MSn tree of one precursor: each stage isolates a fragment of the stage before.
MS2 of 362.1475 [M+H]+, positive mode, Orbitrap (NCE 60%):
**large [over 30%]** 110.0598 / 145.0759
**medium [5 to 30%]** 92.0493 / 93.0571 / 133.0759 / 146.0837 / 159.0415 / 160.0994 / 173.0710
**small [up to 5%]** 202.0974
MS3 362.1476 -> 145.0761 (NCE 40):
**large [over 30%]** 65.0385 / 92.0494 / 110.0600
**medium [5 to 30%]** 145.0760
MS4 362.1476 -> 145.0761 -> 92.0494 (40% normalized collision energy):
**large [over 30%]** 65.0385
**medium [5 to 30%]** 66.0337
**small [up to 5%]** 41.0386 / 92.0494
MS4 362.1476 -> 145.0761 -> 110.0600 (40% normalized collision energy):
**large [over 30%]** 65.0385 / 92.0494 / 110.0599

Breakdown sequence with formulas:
C19H19F3N3O+ -(C10H10F3NO)-> C9H9N2+ -(C3H3N)-> C6H6N+
{"formula": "C19H18F3N3O", "smiles": "Cc1ccn2c(C(=O)N(C)Cc3cccc(C(F)(F)F)c3)c(C)nc2c1", "name": "N,2,7-trimethyl-N-[3-(trifluoromethyl)benzyl]imidazo[1,2-a]pyridine-3-carboxamide"}
